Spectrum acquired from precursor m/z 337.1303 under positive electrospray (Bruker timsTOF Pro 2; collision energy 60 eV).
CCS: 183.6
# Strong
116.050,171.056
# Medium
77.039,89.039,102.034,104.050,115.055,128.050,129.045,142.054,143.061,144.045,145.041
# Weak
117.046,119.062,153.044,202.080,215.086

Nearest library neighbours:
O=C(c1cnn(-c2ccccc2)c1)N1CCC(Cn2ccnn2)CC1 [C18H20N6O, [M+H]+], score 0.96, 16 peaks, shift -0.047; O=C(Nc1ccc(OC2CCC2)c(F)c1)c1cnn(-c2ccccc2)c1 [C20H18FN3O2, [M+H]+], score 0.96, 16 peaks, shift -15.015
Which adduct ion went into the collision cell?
[M+H]+
Candidate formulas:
C15H25FO3S2 (+0.3 ppm), C12H22Cl2N6O (-0.6 ppm), C18H16N4O3 (+2.3 ppm), C14H21FO8 (+2.9 ppm), C23H16N2O (-9.6 ppm); 66 CHNOPSFCl formulas within 10 ppm
What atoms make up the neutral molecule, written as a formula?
C18H16N4O3
Which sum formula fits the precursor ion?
C18H17N4O3+
Which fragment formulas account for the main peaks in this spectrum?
171.056 C10H7N2O+, 143.061 C9H7N2+, 104.050 C7H6N+, 89.039 C7H5+, 77.039 C6H5+
Molecular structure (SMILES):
NC(=O)COc1cccc(NC(=O)c2cnn(-c3ccccc3)c2)c1
